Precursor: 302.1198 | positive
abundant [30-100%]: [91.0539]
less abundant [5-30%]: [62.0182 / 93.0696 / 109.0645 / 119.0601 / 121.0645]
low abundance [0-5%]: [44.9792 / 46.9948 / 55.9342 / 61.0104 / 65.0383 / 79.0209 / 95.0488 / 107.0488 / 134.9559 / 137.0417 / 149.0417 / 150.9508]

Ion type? [M+H]+
Elemental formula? C17H19NO2S
Fragment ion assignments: 121.0645 C8H9O+; 109.0645 C7H9O+; 91.0539 C7H7+
Ring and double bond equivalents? 9
Resolved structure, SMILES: COc1ccccc1CNC(=O)CSc1ccc(C)cc1
Putative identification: N-(2-methoxybenzyl)-2-[(4-methylphenyl)sulfanyl]acetamide
MS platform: Orbitrap ID-X
Energy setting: 60% (normalized)
